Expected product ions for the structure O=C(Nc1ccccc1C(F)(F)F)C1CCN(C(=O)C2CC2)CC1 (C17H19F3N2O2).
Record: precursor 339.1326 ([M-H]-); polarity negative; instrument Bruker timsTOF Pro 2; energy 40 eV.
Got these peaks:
big peaks [over 30%] | 160.038 [C7H5F3N-], 339.133 [C17H18F3N2O2-]
mid-size peaks [5 to 30%] | 84.045 [C4H6NO-], 140.031 [C7H4F2N-], 178.087 [C10H12NO2-], 271.107 [C13H14F3N2O-]
small peaks [up to 5%] | 93.034 [C6H5O-], 120.026 [C7H3FN-], 150.091 [C9H12NO-], 152.109
